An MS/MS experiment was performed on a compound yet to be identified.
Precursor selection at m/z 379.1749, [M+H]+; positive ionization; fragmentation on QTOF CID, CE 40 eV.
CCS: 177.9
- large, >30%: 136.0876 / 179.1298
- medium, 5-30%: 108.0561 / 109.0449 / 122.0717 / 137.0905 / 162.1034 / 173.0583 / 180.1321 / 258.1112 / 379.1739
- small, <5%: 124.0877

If [M+H]+ is correct, the neutral compound is 379.1749 - 1.0073 = 378.1676 Da.
Elemental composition C19H21F3N4O (+2.3 ppm, RDBE 10), picked from 88 formulas within 10 ppm.
Assign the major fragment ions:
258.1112 C13H15F3NO+, loss of C6H7N3
173.0583 C9H8F3+, loss of C10H14N4O
122.0717 C6H8N3+, loss of C13H14F3NO
108.0561 C5H6N3+, loss of C14H16F3NO
Proposed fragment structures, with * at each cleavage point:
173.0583 *CC(c1ccccc1)C(F)(F)F
The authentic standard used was 4,4,4-trifluoro-3-phenyl-1-[4-(pyridazin-3-yl)-1,4-diazepan-1-yl]butan-1-one, C19H21F3N4O, SMILES O=C(CC(c1ccccc1)C(F)(F)F)N1CCCN(c2cccnn2)CC1.
